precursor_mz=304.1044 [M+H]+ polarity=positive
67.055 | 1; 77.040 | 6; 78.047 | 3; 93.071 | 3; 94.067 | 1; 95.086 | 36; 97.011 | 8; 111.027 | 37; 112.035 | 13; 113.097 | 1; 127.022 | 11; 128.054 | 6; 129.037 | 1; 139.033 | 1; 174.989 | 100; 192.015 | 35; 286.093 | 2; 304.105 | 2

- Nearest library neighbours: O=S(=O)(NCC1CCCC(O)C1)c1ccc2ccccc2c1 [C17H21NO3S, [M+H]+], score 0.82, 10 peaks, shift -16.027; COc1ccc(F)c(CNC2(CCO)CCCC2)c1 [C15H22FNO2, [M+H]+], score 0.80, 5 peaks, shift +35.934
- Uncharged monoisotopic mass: 303.0963
- Provide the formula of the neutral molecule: C13H21NO3S2
- Main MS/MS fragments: 174.989 C6H7O2S2+; 111.027 C6H7S+; 95.086 C7H11+
- What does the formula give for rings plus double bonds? 4
- Top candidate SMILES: Cc1cc(S(=O)(=O)NC2CCCCC2CO)c(C)s1
- Instrument: Bruker timsTOF Pro 2
- Energy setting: stepped 20/40/60 eV
- Collision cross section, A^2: 163.6
